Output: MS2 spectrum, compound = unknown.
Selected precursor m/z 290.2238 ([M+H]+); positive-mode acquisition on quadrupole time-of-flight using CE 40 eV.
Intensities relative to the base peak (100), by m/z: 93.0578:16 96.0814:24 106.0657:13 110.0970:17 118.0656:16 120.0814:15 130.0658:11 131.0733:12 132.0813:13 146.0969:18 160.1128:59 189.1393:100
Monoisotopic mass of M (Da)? 289.2154. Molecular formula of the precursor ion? C17H28N3O+. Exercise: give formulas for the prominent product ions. 189.1393 C12H17N2+; 160.1128 C11H14N+; 146.0969 C10H12N+; 120.0814 C8H10N+; 118.0656 C8H8N+; 110.0970 C7H12N+; 96.0814 C6H10N+; 93.0578 C6H7N+. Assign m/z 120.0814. C8H10N+. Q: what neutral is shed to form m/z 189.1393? C5H11NO. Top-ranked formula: C17H27N3O. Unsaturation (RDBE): 6. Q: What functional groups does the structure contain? amide, tertiary amine, pyridine, pyrrolidine. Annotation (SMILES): CCC(C)NC(=O)CN1CCCC1CCc1ccccn1.
